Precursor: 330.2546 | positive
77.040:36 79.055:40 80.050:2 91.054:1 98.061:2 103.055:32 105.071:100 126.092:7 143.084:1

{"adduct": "[M+H]+", "formula": "C20H31N3O", "diagnostic_ions": "77.040 = phenyl", "smiles": "CNC(=O)C1CCCN(Cc2cccc(CN3CCCCC3)c2)C1", "instrument": "Bruker timsTOF Pro 2", "collision_energy": "60 eV", "ccs": "179.1"}
